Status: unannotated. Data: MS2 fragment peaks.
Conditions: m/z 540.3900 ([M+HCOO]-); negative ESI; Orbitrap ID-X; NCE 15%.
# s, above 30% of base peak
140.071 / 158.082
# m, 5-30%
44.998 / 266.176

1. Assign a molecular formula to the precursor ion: C30H54NO7-
2. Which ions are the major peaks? 158.082 C7H12NO3-; 140.071 C7H10NO2-; 44.998 CHO2-
3. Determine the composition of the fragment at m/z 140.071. C7H10NO2-
4. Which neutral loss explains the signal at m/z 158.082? C23H42O4
5. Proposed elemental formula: C29H53NO5
6. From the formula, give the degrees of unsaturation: 4
7. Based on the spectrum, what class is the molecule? Amino acids, peptides, and analogues
8. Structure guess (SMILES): CCCCCCCCCCCC(CC1OC(=O)C1CCCCCC)OC(=O)C(CC(C)C)NC=O
9. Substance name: orlistat
